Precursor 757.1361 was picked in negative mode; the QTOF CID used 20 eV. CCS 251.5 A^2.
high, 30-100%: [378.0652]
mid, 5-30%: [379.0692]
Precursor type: [2M-H]-
What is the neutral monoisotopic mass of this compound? 379.0726
Anyone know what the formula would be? C17H17NO7S
What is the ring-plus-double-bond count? 10
